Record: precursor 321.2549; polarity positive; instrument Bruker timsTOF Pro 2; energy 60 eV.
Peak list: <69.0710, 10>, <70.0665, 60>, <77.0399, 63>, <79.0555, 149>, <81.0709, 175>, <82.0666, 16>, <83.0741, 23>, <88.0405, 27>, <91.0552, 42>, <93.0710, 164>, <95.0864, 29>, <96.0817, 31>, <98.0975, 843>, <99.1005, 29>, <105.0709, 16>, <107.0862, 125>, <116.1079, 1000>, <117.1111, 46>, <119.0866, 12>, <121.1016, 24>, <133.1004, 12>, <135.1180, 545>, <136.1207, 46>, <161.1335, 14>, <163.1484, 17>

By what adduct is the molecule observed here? [M+H]+
Assigned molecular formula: C19H32N2O2
Anyone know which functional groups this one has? alcohol; urea; piperidine
Propose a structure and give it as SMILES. O=C(NCCC12CC3CC(CC(C3)C1)C2)N1CCCC(CO)C1
